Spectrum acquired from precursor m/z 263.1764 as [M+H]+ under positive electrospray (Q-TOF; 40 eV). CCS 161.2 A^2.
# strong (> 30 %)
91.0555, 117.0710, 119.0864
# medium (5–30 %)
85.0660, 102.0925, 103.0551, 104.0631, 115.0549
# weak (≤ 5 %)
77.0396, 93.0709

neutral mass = 262.1681
precursor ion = C15H23N2O2+
fragments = 119.0864 C9H11+, 117.0710 C9H9+, 115.0549 C9H7+, 104.0631 C8H8+, 103.0551 C8H7+, 102.0925 C5H12NO+, 91.0555 C7H7+, 85.0660 C5H9O+
formula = C15H22N2O2
rdbe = 6
groups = urea, benzene ring
smiles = CCc1ccccc1CNC(=O)NC1CCOCC1
